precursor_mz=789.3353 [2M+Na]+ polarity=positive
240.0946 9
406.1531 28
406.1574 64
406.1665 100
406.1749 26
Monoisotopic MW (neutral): 383.1746. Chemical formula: C23H21N5O. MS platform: Bruker timsTOF Pro 2. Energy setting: 60 eV. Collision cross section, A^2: 287.5.
